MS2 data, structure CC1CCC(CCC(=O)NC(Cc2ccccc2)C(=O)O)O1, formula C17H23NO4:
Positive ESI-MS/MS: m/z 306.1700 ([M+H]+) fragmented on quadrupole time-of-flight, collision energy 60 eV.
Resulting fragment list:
• 67.055 22 (C5H7+)
• 77.040 35 (C6H5+)
• 79.055 72 (C6H7+)
• 81.071 100 (C6H9+)
• 85.029 6 (C4H5O2+)
• 91.055 15 (C7H7+)
• 93.070 20 (C7H9+)
• 95.086 45 (C7H11+)
• 103.055 54 (C8H7+)
• 105.071 4 (C8H9+)
• 120.081 79 (C8H10N+)
• 128.050 15 (C9H6N+)
